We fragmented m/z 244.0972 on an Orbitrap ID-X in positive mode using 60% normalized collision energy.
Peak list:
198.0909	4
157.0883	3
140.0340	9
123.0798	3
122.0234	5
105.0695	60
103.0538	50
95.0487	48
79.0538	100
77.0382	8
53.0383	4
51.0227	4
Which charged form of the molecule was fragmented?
[M+H]+
Chemical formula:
C14H13NO3
Structure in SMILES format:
c1cc(C)c(C)cc1-n1cc(C(=O)O)ccc1=O
